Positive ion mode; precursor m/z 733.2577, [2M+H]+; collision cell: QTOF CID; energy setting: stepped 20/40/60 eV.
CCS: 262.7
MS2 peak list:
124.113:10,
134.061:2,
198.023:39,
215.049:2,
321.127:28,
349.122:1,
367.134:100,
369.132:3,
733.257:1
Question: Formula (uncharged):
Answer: C17H22N2O5S
Question: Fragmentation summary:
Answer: 198.023 C8H8NO3S+, 124.113 C8H14N+
Question: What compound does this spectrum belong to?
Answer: 1-[4-(methylsulfamoyl)benzoyl]-octahydro-1H-indole-2-carboxylic acid
Question: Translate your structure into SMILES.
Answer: CNS(=O)(=O)c1ccc(C(=O)N2C(C(=O)O)CC3CCCCC32)cc1
